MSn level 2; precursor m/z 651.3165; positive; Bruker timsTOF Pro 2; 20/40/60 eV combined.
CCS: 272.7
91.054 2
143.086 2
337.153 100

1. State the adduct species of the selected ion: [2M+Na]+
2. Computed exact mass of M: 314.1630
3. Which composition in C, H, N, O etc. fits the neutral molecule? C18H22N2O3
4. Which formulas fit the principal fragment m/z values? 337.153 C18H22N2NaO3+
5. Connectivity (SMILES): CC(C)c1cc(C(=O)N2CCC(CO)(c3ccccc3)C2)no1
